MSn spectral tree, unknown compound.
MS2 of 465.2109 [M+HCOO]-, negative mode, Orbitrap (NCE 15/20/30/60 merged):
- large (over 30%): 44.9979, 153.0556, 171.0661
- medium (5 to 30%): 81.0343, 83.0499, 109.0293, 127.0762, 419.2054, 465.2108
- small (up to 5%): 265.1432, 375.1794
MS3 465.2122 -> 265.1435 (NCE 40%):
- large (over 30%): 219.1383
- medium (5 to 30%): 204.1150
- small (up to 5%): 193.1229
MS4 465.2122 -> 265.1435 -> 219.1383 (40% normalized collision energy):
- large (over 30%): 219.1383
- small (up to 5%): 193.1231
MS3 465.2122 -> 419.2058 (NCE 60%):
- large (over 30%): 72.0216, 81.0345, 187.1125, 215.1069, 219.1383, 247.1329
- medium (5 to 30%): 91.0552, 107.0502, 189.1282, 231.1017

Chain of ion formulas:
C24H33O9- -(C9H12O5)-> C15H21O4- -(CH2O2)-> C14H19O2-
C24H33O9- -(CH2O2)-> C23H31O7-
Provide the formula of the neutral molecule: C23H32O7. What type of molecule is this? Organoheterocyclic compounds / Naphthofurans. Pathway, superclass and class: Terpenoids / Sesquiterpenoids. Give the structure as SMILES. C1(=O)OCC2=CC(OC(=O)C=CC=CC(O)C(C)O)C3C(C)(C)CCCC3(C)C12O. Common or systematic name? threo-6'-Hydroxyustusolate C. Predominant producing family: Trichocomaceae.
